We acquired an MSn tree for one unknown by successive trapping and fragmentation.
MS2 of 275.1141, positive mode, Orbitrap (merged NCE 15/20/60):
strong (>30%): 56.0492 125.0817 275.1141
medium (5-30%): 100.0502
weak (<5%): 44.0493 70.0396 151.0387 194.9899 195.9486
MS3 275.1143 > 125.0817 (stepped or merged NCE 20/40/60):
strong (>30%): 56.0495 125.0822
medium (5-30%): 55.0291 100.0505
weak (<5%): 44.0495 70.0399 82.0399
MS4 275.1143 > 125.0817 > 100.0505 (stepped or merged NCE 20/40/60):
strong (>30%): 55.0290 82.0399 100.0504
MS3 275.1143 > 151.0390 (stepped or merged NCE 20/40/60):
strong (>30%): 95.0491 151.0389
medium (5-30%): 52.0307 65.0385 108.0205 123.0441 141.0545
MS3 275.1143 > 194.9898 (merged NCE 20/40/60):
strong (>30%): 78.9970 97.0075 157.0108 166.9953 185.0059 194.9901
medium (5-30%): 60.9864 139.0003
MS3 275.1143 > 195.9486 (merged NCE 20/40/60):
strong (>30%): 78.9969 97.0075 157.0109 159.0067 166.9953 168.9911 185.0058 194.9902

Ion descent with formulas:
C13H15N4O3+ -(C8H6O3)-> C5H9N4+
C13H15N4O3+ -(C5H8N4)-> C8H7O3+
Which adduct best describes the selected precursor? [M+H]+
What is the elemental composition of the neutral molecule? C13H14N4O3
Structure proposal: COc1ccc(O)c(C(=O)N2CCn3cnnc3C2)c1
